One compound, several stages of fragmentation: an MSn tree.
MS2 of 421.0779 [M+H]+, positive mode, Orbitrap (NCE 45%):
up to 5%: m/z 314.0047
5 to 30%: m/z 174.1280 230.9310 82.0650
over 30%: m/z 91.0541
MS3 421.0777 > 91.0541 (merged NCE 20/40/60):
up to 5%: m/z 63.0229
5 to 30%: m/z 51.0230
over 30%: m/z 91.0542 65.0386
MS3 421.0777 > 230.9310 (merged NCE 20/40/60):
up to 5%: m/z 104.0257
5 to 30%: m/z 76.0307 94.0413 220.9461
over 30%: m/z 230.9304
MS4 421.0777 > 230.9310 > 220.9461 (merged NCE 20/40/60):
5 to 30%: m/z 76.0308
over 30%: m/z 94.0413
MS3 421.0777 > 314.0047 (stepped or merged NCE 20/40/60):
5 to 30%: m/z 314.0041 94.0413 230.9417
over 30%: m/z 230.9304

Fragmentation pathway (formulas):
C19H22IN2O+ -(C12H15IN2O)-> C7H7+
C19H22IN2O+ -(C12H18N2)-> C7H4IO+
C19H22IN2O+ -(C7H9N)-> C12H13INO+
- What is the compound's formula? C19H21IN2O
- Compound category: Organoheterocyclic compounds > Piperidines > Benzylpiperidines
- What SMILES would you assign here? O=C(NC1CCN(Cc2ccccc2)CC1)c1ccc(I)cc1
- Any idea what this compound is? 4-IBP
